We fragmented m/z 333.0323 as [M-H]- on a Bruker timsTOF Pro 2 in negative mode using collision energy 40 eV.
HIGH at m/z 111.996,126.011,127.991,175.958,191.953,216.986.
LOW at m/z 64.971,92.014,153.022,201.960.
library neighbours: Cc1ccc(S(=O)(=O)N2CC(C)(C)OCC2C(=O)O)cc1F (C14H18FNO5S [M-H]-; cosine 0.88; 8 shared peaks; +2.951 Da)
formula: C12H15ClN2O5S
fragments: 216.986 C7H6ClN2O2S-, 175.958 C5H3ClNO2S-, 111.996 C5H3ClN-
smiles: CC1(C)CN(S(=O)(=O)c2cncc(Cl)c2)C(C(=O)O)CO1
name: 4-[(5-chloropyridin-3-yl)sulfonyl]-6,6-dimethylmorpholine-3-carboxylic acid
